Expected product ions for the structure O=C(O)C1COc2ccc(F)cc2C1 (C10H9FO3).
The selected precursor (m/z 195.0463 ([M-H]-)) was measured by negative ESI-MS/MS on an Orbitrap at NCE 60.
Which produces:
M/Z              rel. int. (%)    annotation
77.039           10               C6H5-
81.034           5
103.055          21               C8H7-
111.025          5                C6H4FO-
115.019          6                C8H3O-
124.033          53               C7H5FO-
125.041          15               C7H6FO-
130.042          7                C9H6O-
133.046          8                C9H6F-
135.025          43               C8H4FO-
149.041          14               C9H6FO-
151.056          100              C9H8FO-
